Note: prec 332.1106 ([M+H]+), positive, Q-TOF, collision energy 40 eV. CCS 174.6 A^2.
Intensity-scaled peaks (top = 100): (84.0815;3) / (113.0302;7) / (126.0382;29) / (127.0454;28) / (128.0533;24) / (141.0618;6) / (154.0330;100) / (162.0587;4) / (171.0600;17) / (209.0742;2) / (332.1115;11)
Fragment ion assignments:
154.0330 C7H8NOS+; 127.0454 C6H9NS+; 126.0382 C6H8NS+
Structurally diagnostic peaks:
84.0815 = tetrahydropyridinium (piperidine type)
Give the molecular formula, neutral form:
C13H21N3O3S2
SMILES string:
CCc1nc(C)c(C(=O)NC2CCCN(S(C)(=O)=O)C2)s1
